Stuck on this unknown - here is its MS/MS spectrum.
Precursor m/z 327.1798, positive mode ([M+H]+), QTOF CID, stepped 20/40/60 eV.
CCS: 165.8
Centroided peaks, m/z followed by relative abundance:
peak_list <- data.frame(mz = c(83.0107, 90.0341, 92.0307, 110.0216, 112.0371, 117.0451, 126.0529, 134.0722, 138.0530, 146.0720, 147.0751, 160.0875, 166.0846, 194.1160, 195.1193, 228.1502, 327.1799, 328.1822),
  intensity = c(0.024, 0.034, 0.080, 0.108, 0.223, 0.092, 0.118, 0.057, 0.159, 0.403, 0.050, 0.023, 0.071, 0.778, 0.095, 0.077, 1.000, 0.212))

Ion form [M+H]+; neutral M computed as 327.1798 - 1.0073 = 326.1725.
Note: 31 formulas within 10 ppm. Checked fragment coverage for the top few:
C11H19FN10O -0.6 ppm, 82%
C16H21F3N4 +2.1 ppm, 86%
C13H23ClN8 -2.7 ppm, 79%
C14H18N10 +2.9 ppm, 82%
The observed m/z 92.0307 matches C3H4F2N+, which is contained in C16H21F3N4 and absent from C14H18N10.
In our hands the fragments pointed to C16H21F3N4: +2.1 ppm, RDBE 7.
Peak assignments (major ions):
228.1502 C14H18N3+, loss of C2H4F3N
194.1160 C9H15F3N+, loss of C7H7N3
146.0720 C8H8N3+, loss of C8H14F3N
138.0530 C5H7F3N+, loss of C11H15N3
126.0529 C4H7F3N+, loss of C12H15N3
117.0451 C7H5N2+, loss of C9H17F3N2
112.0371 C3H5F3N+, loss of C13H17N3
110.0216 C3H3F3N+, loss of C13H19N3
92.0307 C3H4F2N+, loss of C13H18FN3
Identity: 3-methyl-6-({2-[1-(2,2,2-trifluoroethyl)piperidin-4-yl]ethyl}amino)pyridine-2-carbonitrile, C16H21F3N4, structure Cc1ccc(NCCC2CCN(CC(F)(F)F)CC2)nc1C#N.
